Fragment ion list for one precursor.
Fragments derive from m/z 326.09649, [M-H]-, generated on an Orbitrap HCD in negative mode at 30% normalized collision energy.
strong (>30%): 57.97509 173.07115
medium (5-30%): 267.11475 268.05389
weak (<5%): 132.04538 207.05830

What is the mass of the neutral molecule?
327.1041
Which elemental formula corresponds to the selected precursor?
C17H16N3O2S-
Q: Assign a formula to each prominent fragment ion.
268.05389 C14H10N3OS-; 173.07115 C10H9N2O-; 57.97509 CNS-
Fragment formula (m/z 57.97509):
CNS-
What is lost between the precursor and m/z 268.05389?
C3H6O
What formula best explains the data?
C17H17N3O2S
How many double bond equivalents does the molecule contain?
11
Moieties:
amide; benzene ring; furan
Proposed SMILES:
CC1=C(C(=O)Nc2ccccc2)C(c2ccc(C)o2)NC(=S)N1
